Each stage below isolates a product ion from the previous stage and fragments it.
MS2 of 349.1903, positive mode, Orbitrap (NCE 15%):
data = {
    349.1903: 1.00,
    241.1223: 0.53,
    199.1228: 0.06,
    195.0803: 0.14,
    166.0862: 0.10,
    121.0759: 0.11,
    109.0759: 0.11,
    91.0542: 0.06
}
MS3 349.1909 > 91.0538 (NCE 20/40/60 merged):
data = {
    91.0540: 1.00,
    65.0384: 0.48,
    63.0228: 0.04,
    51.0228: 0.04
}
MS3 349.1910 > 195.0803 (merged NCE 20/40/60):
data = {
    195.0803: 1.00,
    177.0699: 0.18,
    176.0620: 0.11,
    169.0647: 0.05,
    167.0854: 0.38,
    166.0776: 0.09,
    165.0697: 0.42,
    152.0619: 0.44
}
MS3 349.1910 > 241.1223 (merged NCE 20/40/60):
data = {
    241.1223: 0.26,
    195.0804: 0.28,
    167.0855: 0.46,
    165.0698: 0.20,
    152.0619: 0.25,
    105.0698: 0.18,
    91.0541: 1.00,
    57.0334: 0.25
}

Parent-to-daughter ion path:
C22H25N2O2+ -(C15H18N2O2)-> C7H7+
C22H25N2O2+ -(C8H14N2O)-> C14H11O+
C22H25N2O2+ -(C6H8N2)-> C16H17O2+
Adduct: [M+H]+
Formula: C22H24N2O2
Smiles: CCOc1cccc(CNCc2ccccn2)c1OCc1ccccc1
